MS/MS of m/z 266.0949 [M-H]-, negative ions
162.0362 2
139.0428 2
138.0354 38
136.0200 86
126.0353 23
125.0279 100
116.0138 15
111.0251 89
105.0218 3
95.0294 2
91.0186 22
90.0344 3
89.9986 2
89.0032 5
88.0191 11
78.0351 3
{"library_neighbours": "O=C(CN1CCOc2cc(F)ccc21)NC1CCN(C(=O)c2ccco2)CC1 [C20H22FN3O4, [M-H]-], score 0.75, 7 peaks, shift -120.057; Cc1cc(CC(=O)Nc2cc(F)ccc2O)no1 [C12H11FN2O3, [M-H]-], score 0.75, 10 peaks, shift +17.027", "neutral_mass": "267.1019", "formula": "C12H14FN3O3", "fragments": "136.0200 C7H3FNO-; 125.0279 C6H4FNO-; 111.0251 C6H4FO-", "smiles": "c1cc(F)c2c(c1)N(CC(=O)NC(N)=O)CC(C)O2", "instrument": "Bruker timsTOF Pro 2", "collision_energy": "60 eV", "ccs": "160.6"}
